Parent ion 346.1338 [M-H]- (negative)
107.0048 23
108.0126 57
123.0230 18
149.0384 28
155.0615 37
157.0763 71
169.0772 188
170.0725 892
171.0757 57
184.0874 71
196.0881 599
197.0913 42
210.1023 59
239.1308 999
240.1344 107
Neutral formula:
C16H21N5O2S
Fragment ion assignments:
239.1308 C14H15N4-, 196.0881 C12H10N3-, 170.0725 C10H8N3-
Determine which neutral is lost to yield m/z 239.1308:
C2H5NO2S
Contained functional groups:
sulfonamide, benzene ring, piperazine, pyrimidine
Assigned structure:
CCNS(=O)(=O)N1CCN(c2ccnc(-c3ccccc3)n2)CC1
MS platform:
Bruker timsTOF Pro 2
CE:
40 eV
CCS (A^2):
188.1
